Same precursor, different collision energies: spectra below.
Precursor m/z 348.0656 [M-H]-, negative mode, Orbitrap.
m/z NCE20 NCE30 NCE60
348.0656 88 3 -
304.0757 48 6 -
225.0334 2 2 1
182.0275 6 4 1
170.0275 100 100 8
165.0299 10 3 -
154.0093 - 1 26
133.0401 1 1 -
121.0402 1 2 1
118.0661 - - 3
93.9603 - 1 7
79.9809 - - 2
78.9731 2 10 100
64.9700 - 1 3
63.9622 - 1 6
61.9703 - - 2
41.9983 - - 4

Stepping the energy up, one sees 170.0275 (C7H8NO2S-) lose its lead to 78.9731 (HNO2S-).
For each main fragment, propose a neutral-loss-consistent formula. 304.0757 C14H14N3O3S-; 170.0275 C7H8NO2S-; 154.0093 C7H6O2S-; 78.9731 HNO2S-. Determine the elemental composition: C15H15N3O5S. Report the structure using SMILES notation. NS(=O)(=O)c1ccc(CCNC(=O)c2ccnc(C(=O)O)c2)cc1.
